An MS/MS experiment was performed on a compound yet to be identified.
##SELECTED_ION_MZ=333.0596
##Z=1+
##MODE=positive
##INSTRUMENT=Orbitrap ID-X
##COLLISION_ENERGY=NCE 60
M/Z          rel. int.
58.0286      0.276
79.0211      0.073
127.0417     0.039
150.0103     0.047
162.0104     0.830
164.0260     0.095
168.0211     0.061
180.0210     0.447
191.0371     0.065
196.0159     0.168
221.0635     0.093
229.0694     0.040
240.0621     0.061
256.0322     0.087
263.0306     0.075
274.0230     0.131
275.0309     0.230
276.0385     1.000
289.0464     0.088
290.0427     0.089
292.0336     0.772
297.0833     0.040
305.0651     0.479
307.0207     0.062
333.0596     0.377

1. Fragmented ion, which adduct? [M+H]+
2. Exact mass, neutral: 332.0528
3. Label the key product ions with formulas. 305.0651 C16H12ClF2N2+, 276.0385 C15H9ClF2N+, 162.0104 C9H5ClN+
4. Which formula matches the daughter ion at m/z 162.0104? C9H5ClN+
5. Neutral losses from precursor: CO (carbon monoxide) to 305.0651
6. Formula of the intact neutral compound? C17H11ClF2N2O
7. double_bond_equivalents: 12
8. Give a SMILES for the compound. CNC(=O)c1cc(-c2c(F)cccc2F)nc2ccc(Cl)cc12
